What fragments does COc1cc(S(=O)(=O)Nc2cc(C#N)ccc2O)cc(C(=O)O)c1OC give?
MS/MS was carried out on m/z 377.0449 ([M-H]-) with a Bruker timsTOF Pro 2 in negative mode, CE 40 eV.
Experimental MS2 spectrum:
strong (>30%): 107.051 [C7H7O-] 137.061 [C8H9O2-] 201.023 [C8H9O4S-]
medium (5-30%): 63.963 [O2S-] 107.015 122.037 [C7H6O2-] 138.033 166.028 171.012 [C7H7O3S-] 185.999 [C7H6O4S-]
weak (<5%): 92.027 [C6H4O-] 133.040 [C7H5N2O-] 181.052 [C9H9O4-]
CCS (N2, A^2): 170.7
